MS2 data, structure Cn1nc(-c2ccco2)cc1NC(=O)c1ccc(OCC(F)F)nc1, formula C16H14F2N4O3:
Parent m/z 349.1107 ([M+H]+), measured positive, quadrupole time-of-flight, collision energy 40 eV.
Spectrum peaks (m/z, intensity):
m/z  intensity
186.037  100
158.042  8
122.024  6
118.047  3
349.111  3
165.066  3
95.013  2
